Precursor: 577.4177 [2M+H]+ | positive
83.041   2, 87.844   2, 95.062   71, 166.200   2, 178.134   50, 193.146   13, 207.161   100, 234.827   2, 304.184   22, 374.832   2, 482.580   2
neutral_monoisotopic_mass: 288.2062
Formula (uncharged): C15H24N6
Can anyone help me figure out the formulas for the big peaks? 207.161 C11H19N4+; 193.146 C10H17N4+; 178.134 C10H16N3+; 95.062 C5H7N2+
Candidate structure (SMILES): CC(C)c1nc(C2CCCCN2Cc2cncn2C)n[nH]1
Instrument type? Bruker timsTOF Pro 2
Collision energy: 60 eV
Collision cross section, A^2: 237.1
